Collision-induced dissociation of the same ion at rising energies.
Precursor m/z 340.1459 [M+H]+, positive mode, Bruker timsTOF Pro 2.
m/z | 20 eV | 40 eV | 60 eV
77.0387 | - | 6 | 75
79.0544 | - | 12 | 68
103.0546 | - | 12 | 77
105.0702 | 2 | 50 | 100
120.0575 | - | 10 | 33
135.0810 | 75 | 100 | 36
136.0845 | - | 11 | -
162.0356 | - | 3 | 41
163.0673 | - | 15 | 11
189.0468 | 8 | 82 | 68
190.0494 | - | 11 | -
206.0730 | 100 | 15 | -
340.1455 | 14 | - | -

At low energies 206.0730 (C10H9FN3O+) dominates the spectrum; 105.0702 (C8H9+) does so at high energies.
What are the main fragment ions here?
206.0730 C10H9FN3O+, 189.0468 C10H6FN2O+, 163.0673 C9H8FN2+, 105.0702 C8H9+, 103.0546 C8H7+, 79.0544 C6H7+, 77.0387 C6H5+
What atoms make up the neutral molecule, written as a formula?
C19H18FN3O2
What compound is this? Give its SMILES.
COc1cccc(C(C)NC(=O)c2c[nH]nc2-c2ccccc2F)c1
